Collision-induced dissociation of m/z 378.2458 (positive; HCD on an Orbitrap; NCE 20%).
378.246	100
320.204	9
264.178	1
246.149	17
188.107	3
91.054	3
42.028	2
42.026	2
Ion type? [M+H]+. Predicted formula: C21H35NO3Si. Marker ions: 91.054 = benzyl/tropylium. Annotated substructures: tertiary amine; benzene ring; pyrrolidine. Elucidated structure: CC1(C)OC2CN(Cc3ccccc3)C(CO[Si](C)(C)C(C)(C)C)C2O1.
